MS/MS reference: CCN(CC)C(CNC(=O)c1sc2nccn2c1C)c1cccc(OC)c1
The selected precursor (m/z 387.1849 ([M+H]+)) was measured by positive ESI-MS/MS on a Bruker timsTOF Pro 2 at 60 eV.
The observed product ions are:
mz_array = [165.0121, 137.0171, 93.0452, 95.9908, 111.0018, 139.0329, 110.0065]
intensity_array = [100, 35, 28, 9, 6, 4, 4]
ann = ["C7H5N2OS+", "C6H5N2S+", "", "", "", "C6H7N2S+", ""]
Ion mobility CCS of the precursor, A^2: 195.7
